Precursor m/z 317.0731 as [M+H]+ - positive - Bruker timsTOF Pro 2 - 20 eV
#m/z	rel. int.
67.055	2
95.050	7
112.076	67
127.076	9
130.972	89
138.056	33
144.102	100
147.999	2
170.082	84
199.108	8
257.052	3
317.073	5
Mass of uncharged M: 316.0648. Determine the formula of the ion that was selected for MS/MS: C13H18ClN2O3S+. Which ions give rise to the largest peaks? 199.108 C9H15N2O3+; 170.082 C8H12NO3+; 144.102 C7H14NO2+; 138.056 C7H8NO2+; 130.972 C5H4ClS+; 127.076 C7H11O2+; 112.076 C6H10NO+; 95.050 C6H7O+. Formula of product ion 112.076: C6H10NO+. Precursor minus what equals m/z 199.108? C4H3ClS. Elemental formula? C13H17ClN2O3S. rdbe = 6. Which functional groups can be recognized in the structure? ester, methoxy, urea, thiophene, aryl chloride. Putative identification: methyl (1S,3R)-3-({[(5-chlorothiophen-2-yl)methyl]carbamoyl}amino)cyclopentane-1-carboxylate. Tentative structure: COC(=O)C1CCC(NC(=O)NCc2ccc(Cl)s2)C1.
